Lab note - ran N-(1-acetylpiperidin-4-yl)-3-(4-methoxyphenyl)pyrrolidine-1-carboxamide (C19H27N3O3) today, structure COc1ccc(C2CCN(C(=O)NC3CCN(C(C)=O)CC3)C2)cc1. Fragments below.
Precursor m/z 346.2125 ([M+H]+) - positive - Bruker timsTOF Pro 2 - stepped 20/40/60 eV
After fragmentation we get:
pk 84.081 9, pk 91.055 28, pk 105.070 8, pk 107.049 13, pk 119.049 10, pk 121.065 30, pk 125.107 29, pk 127.087 12, pk 128.062 8, pk 129.070 12, pk 130.077 6, pk 131.049 12, pk 133.065 5, pk 135.044 24, pk 146.073 29, pk 161.096 100, pk 169.098 30, pk 178.123 62, pk 204.102 68, pk 346.213 30
